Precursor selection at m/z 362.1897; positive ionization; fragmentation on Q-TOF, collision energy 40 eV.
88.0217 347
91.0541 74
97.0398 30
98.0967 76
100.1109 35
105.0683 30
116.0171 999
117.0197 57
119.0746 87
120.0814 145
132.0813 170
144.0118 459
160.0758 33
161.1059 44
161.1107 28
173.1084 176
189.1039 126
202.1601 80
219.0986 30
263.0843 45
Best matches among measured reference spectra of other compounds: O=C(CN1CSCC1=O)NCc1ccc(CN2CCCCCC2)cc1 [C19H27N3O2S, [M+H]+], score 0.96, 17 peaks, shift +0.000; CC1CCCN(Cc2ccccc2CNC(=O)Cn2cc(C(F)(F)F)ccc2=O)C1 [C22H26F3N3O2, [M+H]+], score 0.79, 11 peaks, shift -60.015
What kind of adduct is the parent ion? [M+H]+
Neutral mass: 361.1824
Elemental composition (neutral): C19H27N3O2S
Which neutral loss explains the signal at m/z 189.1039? C8H15NOS
Write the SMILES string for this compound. CC1CCN(Cc2ccc(CNC(=O)CN3CSCC3=O)cc2)CC1
